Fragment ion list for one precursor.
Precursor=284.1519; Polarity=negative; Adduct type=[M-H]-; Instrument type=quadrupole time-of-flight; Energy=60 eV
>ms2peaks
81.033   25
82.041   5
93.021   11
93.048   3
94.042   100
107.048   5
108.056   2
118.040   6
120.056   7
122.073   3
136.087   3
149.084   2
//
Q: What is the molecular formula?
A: C15H19N5O
Q: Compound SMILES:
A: C1CCN(Cc2cccc(C(N)=O)c2)C(c2nc[nH]n2)C1
